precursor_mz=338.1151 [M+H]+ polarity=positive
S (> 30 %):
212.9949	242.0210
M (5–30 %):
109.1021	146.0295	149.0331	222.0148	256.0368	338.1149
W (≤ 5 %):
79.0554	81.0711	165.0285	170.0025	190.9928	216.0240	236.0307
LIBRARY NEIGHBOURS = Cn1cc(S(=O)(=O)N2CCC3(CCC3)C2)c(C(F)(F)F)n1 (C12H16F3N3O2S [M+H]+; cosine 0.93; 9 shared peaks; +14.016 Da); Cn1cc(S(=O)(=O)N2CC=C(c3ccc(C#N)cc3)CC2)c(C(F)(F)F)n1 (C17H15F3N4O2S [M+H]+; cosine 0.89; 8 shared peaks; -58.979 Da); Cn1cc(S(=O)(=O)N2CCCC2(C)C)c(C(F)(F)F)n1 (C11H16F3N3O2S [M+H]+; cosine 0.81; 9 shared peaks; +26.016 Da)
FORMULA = C13H18F3N3O2S
RDBE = 5
SMILES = Cn1cc(S(=O)(=O)N2CC(C)(C)C2C2CC2)c(C(F)(F)F)n1
NAME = 4-[(2-cyclopropyl-3,3-dimethylazetidin-1-yl)sulfonyl]-1-methyl-3-(trifluoromethyl)-1H-pyrazole
INSTRUMENT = Bruker timsTOF Pro 2
COLLISION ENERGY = stepped 20/40/60 eV
CCS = 164.9
